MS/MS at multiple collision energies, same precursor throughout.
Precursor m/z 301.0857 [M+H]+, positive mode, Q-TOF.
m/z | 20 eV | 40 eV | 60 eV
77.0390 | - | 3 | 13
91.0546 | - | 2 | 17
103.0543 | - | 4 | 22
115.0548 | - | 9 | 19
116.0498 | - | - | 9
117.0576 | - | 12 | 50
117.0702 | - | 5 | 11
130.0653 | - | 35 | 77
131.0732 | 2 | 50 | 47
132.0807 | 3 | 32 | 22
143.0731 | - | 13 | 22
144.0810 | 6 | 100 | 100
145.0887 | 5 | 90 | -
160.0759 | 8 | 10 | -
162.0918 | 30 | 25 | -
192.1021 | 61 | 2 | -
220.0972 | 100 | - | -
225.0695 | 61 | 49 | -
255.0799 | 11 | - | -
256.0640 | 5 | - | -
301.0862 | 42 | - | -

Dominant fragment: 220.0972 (C12H14NO3+) at low energy, 144.0810 (C10H10N+) at high energy.
{"fragments": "255.0799 C11H15N2O3S+, 225.0695 C10H13N2O2S+, 220.0972 C12H14NO3+, 192.1021 C11H14NO2+, 162.0918 C10H12NO+, 145.0887 C10H11N+, 144.0810 C10H10N+, 143.0731 C10H9N+", "formula": "C12H16N2O5S", "name": "2-[2-(6-sulfamoyl-2,3-dihydro-1H-indol-1-yl)ethoxy]acetic acid", "smiles": "NS(=O)(=O)c1ccc2c(c1)N(CCOCC(=O)O)CC2"}
